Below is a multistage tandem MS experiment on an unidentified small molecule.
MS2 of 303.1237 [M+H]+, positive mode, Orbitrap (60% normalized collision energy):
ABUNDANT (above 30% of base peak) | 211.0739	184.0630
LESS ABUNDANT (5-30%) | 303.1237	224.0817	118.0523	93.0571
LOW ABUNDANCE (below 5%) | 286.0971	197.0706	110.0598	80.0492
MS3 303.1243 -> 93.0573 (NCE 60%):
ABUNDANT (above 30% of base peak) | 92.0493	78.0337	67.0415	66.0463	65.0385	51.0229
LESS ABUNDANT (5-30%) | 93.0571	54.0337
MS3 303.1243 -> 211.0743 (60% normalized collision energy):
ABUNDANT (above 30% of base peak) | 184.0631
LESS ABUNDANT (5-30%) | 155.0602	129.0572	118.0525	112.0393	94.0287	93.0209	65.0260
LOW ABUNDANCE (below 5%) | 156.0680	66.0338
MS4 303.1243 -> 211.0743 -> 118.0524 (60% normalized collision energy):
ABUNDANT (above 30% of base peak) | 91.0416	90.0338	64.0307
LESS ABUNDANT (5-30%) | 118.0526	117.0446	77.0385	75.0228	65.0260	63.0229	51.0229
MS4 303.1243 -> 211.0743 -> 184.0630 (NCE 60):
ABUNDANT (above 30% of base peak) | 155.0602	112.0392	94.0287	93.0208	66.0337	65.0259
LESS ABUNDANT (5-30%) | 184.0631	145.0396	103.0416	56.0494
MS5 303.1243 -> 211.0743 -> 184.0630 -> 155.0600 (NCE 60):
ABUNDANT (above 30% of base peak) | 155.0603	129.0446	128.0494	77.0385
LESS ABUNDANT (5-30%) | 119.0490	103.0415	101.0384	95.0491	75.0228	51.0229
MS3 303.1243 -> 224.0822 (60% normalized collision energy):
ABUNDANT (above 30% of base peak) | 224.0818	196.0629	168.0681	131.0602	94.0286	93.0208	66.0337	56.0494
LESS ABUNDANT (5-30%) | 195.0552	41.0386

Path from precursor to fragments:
C18H15N4O+ -(C12H8N3O)-> C6H7N+
C18H15N4O+ -(C6H6N)-> C12H9N3O+ -(CHN)-> C11H8N2O+ -(CHO)-> C10H7N2+
C18H15N4O+ -(C5H5N)-> C13H10N3O+
Candidate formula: C18H14N4O. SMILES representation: c1ccc(CNc2ccc(-c3nc4ncccc4o3)cc2)nc1.
